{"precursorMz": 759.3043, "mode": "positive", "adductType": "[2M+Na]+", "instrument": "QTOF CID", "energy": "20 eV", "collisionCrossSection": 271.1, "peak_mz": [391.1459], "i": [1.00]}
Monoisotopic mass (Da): 368.1570
What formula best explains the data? C18H25FN2O3S
